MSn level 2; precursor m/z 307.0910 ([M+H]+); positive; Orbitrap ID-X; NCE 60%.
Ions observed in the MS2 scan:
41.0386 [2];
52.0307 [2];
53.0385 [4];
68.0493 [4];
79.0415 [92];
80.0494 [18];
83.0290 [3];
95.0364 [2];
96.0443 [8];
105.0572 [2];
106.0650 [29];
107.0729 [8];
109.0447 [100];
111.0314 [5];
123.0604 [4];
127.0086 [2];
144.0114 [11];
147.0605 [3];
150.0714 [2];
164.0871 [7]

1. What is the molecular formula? C15H15FN2O2S
2. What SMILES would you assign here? O=S(=O)(c1cccnc1)N(Cc1ccc(F)cc1)C1CC1
